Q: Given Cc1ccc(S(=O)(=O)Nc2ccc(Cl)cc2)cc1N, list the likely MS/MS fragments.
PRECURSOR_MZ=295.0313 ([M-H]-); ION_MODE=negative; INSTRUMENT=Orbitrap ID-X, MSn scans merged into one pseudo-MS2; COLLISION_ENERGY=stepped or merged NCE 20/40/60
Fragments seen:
big peaks:
125.003,126.011 [C6H5ClN-],295.031 [C13H12ClN2O2S-]
mid-size peaks:
89.027 [C6H3N-],120.045,122.061,123.996 [C6H3ClN-],231.069
